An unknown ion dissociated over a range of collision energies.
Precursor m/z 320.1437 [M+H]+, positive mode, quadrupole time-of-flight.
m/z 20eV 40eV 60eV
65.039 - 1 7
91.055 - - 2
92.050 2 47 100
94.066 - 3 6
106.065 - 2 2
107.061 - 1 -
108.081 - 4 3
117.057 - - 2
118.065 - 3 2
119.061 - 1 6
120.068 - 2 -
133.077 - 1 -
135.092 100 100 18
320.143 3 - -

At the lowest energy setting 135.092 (C8H11N2+) is the base peak; at the highest, 92.050 (C6H6N+) is.
FRAGMENTS: 135.092 C8H11N2+, 92.050 C6H6N+
FORMULA: C16H21N3O2S
SMILES: CCS(=O)(=O)c1ccccc1NCc1cccnc1N(C)C
